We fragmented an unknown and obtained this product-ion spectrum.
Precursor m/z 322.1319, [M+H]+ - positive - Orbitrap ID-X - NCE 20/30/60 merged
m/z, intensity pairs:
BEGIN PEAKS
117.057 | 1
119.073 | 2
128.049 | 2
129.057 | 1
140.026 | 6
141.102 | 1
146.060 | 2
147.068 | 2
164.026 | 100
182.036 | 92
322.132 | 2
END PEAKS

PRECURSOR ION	C16H21ClN3O2+
FORMULA	C16H20ClN3O2
GROUPS	amide; lactam; aniline nitrogen; benzene ring; piperazine; aryl chloride
SMILES	CCNc1ccc(Cl)cc1C(=O)N1CCN(C2CC2)C(=O)C1
